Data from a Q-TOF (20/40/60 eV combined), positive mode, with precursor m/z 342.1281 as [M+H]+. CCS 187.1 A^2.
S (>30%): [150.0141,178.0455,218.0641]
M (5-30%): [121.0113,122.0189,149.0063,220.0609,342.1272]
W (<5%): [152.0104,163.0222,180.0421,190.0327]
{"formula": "C18H19N3O2S", "smiles": "CCOc1ccc(-c2csc(Cn3c(C)cc(C)nc3=O)n2)cc1"}
